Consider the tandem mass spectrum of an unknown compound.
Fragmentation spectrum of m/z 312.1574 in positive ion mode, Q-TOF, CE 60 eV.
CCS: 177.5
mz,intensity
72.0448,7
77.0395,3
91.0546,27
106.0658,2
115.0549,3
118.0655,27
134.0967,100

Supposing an [M+H]+ ion, M works out to 312.1574 - 1.0073 = 311.1501 Da.
Of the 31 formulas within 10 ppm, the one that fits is C15H17N7O (+2.1 ppm, RDBE 11).
MS2 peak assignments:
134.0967 C9H12N+, loss of C6H6N6O
118.0655 C8H8N+, loss of C7H10N6O
91.0546 C7H7+, loss of C8H11N7O; benzyl/tropylium
77.0395 C6H5+, loss of C9H13N7O; phenyl
72.0448 C3H6NO+, loss of C12H12N6
Suggested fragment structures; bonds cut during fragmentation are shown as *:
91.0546 *C(*)c1ccccc1
77.0395 *c1ccccc1
72.0448 *C(=O)N(C)C
Note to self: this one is CN(C)C(=O)C(c1ccccc1)n1cc(Cn2cncn2)nn1, C15H17N7O.
